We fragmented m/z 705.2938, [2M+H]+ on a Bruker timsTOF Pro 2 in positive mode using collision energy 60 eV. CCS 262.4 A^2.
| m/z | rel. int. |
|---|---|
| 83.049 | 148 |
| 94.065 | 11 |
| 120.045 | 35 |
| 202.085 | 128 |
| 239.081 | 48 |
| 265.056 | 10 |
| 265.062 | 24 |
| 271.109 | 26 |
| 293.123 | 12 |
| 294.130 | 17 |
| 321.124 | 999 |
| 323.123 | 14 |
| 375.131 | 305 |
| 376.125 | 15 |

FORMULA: C20H20N2O4
FRAGMENTS: 321.124 C19H17N2O3+, 239.081 C14H11N2O2+, 202.085 C12H12NO2+, 120.045 C7H6NO+, 83.049 C5H7O+
SMILES: COC(=O)c1cccc(NC(=O)c2cccc(NC(=O)C3CC3C)c2)c1
